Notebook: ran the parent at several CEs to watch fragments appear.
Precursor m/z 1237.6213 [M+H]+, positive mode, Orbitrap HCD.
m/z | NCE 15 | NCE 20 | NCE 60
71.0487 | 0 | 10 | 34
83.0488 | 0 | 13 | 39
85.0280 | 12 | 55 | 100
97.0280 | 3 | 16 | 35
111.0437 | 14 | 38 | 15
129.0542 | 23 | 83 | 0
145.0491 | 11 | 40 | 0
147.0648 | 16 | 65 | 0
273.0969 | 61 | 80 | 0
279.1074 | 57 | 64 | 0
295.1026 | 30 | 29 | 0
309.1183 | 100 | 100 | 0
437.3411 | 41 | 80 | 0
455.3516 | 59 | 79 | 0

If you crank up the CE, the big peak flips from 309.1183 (C12H21O9+) to 85.0280 (C4H5O2+).
{"fragments": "309.1183 C12H21O9+, 295.1026 C11H19O9+, 279.1074 C11H19O8+, 273.0969 C12H17O7+, 147.0648 C6H11O4+, 145.0491 C6H9O4+, 129.0542 C6H9O3+, 97.0280 C5H5O2+", "formula": "C59H96O27", "smiles": "CC1OC(OC2C(OC3CCC4(C)C(CCC5(C)C4CC=C4C6CC(C)(C)CCC6(C(=O)OC6OC(COC7OC(CO)C(O)C(O)C7O)C(O)C(O)C6O)CCC45C)C3(C)CO)OCC(O)C2O)C(O)C(OC2OC(CO)C(O)C(O)C2O)C1O", "name": "Macranthoidin A"}
